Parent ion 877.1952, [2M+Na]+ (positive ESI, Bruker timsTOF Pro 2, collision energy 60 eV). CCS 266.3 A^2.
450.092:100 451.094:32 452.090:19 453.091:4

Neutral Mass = 427.1024
Formula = C21H21N3O3S2
